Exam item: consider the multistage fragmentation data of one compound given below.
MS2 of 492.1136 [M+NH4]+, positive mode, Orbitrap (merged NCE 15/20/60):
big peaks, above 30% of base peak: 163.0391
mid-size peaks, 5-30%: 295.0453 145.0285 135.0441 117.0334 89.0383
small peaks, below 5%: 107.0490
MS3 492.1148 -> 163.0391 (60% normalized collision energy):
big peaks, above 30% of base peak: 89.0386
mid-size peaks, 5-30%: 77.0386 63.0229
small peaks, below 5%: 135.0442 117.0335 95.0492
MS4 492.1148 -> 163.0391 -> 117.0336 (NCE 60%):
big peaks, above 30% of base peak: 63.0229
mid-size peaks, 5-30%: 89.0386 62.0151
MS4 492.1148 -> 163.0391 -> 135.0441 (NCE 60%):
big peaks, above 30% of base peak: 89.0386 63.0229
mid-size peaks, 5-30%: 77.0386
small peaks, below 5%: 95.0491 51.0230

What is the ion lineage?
C22H22NO12+ -(C13H15NO9)-> C9H7O3+ -(CH2O2)-> C8H5O+
C22H22NO12+ -(C13H15NO9)-> C9H7O3+ -(CO)-> C8H7O2+
{"formula": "C22H18O12", "np_class": "Shikimates and Phenylpropanoids; Phenylpropanoids (C6-C3); Cinnamic acids and derivatives", "smiles": "c1cc(O)c(O)cc1C=CC(=O)OC(C(=O)O)C(OC(=O)C=Cc1ccc(O)c(O)c1)C(=O)O", "name": "Chicoric acid", "main_genus": "Echinacea"}
